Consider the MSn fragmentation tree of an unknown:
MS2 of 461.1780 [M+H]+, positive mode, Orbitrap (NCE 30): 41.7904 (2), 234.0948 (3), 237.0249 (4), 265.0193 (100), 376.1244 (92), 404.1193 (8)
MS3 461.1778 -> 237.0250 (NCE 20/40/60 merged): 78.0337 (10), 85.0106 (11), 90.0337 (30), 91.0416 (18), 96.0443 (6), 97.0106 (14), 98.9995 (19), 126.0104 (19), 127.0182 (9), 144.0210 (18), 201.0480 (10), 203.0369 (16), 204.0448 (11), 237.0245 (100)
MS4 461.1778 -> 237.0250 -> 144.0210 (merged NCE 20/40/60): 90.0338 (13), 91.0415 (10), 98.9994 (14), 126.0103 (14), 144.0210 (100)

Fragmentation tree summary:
C23H30ClN4O2S+ -(C12H20N2O2)-> C11H10ClN2S+
formula: C23H29ClN4O2S
smiles: Cc1ncc(Cl)cc1NCc1ccc(C(=O)NC(CC2CCCC2)C(=O)NC2CC2)s1
